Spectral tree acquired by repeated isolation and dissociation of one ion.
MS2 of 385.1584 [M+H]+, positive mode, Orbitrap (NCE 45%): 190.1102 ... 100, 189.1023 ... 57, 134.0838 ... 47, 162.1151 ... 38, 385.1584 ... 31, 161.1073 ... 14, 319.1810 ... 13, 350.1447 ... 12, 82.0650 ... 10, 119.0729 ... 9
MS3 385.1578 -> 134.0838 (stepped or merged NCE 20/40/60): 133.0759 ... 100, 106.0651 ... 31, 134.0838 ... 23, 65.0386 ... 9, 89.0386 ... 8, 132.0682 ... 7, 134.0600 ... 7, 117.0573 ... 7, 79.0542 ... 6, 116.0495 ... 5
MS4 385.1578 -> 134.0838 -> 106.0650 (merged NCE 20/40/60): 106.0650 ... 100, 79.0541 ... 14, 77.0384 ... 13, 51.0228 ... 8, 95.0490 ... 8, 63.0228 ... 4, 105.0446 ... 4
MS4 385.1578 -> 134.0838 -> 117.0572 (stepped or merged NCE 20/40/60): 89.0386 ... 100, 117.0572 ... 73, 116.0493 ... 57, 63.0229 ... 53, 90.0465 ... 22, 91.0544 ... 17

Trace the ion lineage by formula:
C21H25N2O3S+ -(C13H15O3S)-> C8H10N2+ -(CH2N)-> C7H8N+
C21H25N2O3S+ -(C13H15O3S)-> C8H10N2+ -(H3N)-> C8H7N+
Question: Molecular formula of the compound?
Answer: C21H24N2O3S
Question: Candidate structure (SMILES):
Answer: C1CCC(=O)N(c2cccc(NS(=O)(=O)c3ccc4c(c3)CCCC4)c2)C1
